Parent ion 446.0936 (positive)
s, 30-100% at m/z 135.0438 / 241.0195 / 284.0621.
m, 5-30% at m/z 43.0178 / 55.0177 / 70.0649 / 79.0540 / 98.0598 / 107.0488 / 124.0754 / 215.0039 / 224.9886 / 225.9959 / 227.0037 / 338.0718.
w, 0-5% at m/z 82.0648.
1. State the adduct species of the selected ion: [M+H]+
2. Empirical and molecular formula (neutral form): C21H20ClN3O4S
3. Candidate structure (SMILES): COc1ccc(Cl)c2sc(N3CCN(C(=O)C4COc5ccccc5O4)CC3)nc12
4. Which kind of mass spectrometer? Orbitrap ID-X
5. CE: NCE 60
